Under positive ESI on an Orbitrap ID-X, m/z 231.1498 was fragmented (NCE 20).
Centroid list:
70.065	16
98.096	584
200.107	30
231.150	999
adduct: [M+H]+
formula: C14H18N2O
smiles: CN1CCC(c2c[nH]c3ccc(O)cc23)CC1
